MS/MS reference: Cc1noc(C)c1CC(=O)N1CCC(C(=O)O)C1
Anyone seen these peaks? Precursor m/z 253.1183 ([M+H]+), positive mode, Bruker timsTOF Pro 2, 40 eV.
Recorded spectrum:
110.0607 100 C6H8NO+
98.0601 77 C5H8NO+
70.0654 24 C4H8N+
96.0441 23 C5H6NO+
124.0400 16 C6H6NO2+
142.0504 11 C6H8NO3+
114.0561 11 C5H8NO2+
69.0335 10 C4H5O+
68.0492 10 C4H6N+
116.0729 7 C5H10NO2+
82.0646 7 C5H8N+
78.0337 7 C5H4N+
